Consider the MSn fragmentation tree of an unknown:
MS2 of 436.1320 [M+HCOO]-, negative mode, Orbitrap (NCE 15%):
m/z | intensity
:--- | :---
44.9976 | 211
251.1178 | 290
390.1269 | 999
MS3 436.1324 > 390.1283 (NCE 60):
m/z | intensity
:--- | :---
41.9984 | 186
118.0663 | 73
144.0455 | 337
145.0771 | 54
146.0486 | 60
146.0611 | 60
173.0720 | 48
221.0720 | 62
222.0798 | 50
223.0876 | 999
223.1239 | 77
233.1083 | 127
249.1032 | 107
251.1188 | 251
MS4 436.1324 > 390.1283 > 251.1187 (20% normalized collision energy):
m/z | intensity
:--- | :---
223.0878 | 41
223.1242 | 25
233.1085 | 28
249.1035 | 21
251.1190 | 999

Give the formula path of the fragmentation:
C23H22N3O4S- -(CH2O2)-> C22H20N3O2S- -(C6H5NOS)-> C16H15N2O-
{"formula": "C22H21N3O2S", "smiles": "O=C(NCc1cccs1)Nc1ccc2c(c1)N(C(=O)c1ccccc1)CCC2"}
